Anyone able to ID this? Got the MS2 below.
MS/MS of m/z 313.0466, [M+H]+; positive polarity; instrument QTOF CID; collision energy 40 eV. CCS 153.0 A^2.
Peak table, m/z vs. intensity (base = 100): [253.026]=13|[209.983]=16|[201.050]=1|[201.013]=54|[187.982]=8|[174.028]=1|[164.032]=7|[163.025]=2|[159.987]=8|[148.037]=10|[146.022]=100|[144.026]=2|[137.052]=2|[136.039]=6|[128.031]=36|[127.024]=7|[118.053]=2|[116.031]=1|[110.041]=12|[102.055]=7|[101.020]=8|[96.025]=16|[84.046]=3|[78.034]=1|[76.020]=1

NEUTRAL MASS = 312.0392
PRECURSOR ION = C10H12F3N2O4S+
FRAGMENTS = 253.026 C8H8F3N2O2S+, 209.983 C6H3F3NO2S+, 201.013 C7H6FN2O2S+, 148.037 C6H5F3N+, 146.022 C6H3F3N+, 102.055 C4H8NO2+, 84.046 C4H6NO+
NEUTRAL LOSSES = C2H4O2 (acetic acid) to 253.026
FORMULA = C10H11F3N2O4S
RDBE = 5
SMILES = CN(CCC(=O)O)S(=O)(=O)c1cccnc1C(F)(F)F
NAME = 3-[N-methyl-2-(trifluoromethyl)pyridine-3-sulfonamido]propanoic acid
